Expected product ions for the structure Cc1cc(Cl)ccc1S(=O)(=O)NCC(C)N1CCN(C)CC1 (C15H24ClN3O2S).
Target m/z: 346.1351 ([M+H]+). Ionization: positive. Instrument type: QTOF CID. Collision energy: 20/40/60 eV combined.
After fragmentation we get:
70.066 7 C4H8N+
89.039 9 C7H5+
101.108 18 C5H13N2+
125.016 66
127.124 8 C7H15N2+
141.139 12 C8H17N2+
188.978 12 C7H6ClO2S+
346.136 100 C15H25ClN3O2S+
Ion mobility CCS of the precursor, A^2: 177.3
